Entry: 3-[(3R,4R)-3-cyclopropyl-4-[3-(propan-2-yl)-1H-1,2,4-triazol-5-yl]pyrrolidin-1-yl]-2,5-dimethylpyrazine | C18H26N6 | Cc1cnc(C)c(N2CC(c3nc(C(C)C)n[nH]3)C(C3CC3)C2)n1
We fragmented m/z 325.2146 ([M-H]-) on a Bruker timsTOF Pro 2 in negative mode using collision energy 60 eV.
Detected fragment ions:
174.104	100	C10H12N3-
136.088	11	C7H10N3-
122.072	6	C6H8N3-
124.088	5	C6H10N3-
150.102	4	C8H12N3-
132.055	4	C7H6N3-
188.119	4	C11H14N3-
107.050	3	C5H5N3-
CCS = 200.8
